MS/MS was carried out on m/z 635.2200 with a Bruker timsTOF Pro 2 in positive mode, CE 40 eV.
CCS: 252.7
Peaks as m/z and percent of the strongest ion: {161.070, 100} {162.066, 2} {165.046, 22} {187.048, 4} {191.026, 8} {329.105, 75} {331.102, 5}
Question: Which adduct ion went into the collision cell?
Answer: [2M+Na]+
Question: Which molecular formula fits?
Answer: C14H18N4O2S
Question: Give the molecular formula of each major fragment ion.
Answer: 191.026 C7H8N2NaOS+; 165.046 C6H10N2NaS+; 161.070 C7H10N2NaO+
Question: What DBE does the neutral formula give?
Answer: 8
Question: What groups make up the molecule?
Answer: methoxy; urea; pyridine; thiazole
Question: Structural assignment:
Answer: CCc1nc(CNC(=O)Nc2nc(C)ccc2OC)cs1
